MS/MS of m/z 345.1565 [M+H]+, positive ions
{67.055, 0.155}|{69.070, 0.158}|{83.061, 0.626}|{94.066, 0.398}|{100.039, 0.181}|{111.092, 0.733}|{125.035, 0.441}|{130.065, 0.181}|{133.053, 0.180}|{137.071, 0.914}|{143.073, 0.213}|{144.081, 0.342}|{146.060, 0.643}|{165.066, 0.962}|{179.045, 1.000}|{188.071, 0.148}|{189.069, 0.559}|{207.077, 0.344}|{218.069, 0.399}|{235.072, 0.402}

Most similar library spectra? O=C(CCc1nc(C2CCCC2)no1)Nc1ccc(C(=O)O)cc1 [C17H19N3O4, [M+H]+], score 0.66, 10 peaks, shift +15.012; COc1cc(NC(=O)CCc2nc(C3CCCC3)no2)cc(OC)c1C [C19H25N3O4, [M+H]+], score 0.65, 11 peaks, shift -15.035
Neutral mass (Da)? 344.1485
Possible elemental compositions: C10H17F5N8 (-1.2 ppm), C17H20N4O4 (+2.2 ppm), C9H25ClN8O2S (-5.1 ppm), C12H18F2N8O2 (-8.3 ppm); 60 CHNOPSFCl formulas within 10 ppm
Predicted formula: C17H20N4O4
What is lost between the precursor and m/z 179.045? C9H14N2O
Q: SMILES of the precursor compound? Cc1ccc([N+](=O)[O-])cc1NC(=O)CCc1nc(C2CCCC2)no1
Instrument: Bruker timsTOF Pro 2
CE: 40 eV
CCS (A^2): 187.0
